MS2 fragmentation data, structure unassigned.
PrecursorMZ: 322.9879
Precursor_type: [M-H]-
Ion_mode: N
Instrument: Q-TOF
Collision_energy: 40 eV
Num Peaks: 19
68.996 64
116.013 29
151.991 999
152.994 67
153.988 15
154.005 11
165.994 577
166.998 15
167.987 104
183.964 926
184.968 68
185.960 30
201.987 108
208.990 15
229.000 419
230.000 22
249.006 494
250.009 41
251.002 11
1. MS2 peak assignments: 151.991 C7H3ClNO-; 68.996 CF3-
2. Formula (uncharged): C11H8ClF3N2O2S
3. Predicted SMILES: O=C(CSc1nc2cc(Cl)ccc2o1)NCC(F)(F)F
